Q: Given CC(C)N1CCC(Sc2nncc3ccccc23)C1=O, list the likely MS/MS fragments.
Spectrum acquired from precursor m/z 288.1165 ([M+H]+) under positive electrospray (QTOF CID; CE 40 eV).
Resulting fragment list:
84.0446,34 = C4H6NO+
116.0167,50 = C4H6NOS+
117.0575,20
126.0920,11 = C7H12NO+
129.0452,12 = C8H5N2+
131.0608,49 = C8H7N2+
158.0637,26 = C7H12NOS+
163.0329,73 = C8H7N2S+
168.0683,20
169.0764,24
170.0830,13
197.0712,19
201.0486,100 = C11H9N2S+
212.0821,10
213.0896,10
217.0437,10 = C11H9N2OS+
229.0436,84 = C12H9N2OS+
240.1136,63
254.1290,9
255.1363,16
CCS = 162.9
